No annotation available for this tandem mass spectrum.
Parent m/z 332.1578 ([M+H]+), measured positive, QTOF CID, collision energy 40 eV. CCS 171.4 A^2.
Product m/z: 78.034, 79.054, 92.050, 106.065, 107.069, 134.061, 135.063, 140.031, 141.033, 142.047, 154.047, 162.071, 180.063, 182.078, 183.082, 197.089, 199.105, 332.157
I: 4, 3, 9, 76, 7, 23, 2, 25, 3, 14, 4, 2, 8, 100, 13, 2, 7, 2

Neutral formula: C18H19F2N3O. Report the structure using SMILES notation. C1(NC(=O)CCc2cccnc2)CCN(c2ccc(F)cc2F)C1.
